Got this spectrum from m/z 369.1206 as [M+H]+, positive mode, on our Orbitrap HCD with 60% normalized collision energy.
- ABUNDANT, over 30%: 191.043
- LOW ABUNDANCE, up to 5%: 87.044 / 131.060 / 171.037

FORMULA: C13H19F3N4O3S
SMILES: FC(F)(F)Cn1cc(C(=O)N2CCCC(CS(N)(=O)=O)C2)c(C)n1
